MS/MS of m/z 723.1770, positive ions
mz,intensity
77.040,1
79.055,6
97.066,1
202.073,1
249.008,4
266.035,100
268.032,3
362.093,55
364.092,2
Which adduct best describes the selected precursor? [2M+H]+. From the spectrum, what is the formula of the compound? C15H15N5O4S. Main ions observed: 79.055 C6H7+. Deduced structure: O=C(NC1C=CC(CO)C1)c1ccc2c(c1)S(=O)(=O)Nc1ncnn1-2. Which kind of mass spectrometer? Bruker timsTOF Pro 2. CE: stepped 20/40/60 eV. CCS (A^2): 252.7.
